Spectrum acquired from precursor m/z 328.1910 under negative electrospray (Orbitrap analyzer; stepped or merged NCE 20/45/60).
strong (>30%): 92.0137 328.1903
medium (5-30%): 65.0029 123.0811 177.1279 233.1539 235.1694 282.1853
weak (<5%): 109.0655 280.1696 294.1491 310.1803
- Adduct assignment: [M-H]-
- Which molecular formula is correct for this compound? C20H27NO3
- Assigned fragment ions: 282.1853 C19H24NO-; 280.1696 C19H22NO-; 235.1694 C15H23O2-; 233.1539 C15H21O2-; 177.1279 C12H17O-; 123.0811 C8H11O-; 92.0137 C5H2NO-; 65.0029 C4HO-
- Functional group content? alcohol, nitrile, epoxide, steroid-type tetracycle
- Annotated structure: C1CC23OC2C(O)=C(C#N)CC3(C)C2CCC3(C)C(O)CCC3C12
- Name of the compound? Trilostane
